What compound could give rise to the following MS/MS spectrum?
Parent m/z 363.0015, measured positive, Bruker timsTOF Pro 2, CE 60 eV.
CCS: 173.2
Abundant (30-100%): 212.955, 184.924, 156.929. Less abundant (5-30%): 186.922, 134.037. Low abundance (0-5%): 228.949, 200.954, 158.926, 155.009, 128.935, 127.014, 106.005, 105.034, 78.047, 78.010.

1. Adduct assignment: [M+H]+
2. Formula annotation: C12H15BrN2O4S
3. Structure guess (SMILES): NC1CCN(S(=O)(=O)c2cc3c(cc2Br)OCCO3)C1
